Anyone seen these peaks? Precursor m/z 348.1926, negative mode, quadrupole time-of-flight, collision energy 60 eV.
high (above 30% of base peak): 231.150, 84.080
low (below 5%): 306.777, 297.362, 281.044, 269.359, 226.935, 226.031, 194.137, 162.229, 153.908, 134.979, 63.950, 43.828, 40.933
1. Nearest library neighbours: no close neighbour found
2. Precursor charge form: [M+HCOO]-
3. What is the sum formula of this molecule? C17H25N3O2
4. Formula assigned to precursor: C18H26N3O4-
5. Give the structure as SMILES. c1c(C)cccc1N(CCC(N)=O)CC(=O)NC1CCCC1
